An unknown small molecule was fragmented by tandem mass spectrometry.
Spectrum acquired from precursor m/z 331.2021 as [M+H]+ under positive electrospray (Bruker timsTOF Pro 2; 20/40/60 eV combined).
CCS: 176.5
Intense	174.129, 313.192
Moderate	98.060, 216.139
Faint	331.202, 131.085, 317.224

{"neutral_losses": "H2O (water) to 313.192", "formula": "C19H26N2O3", "smiles": "O=C1CCCC(CC(=O)N2CCC(c3ccccc3CO)CC2)N1"}
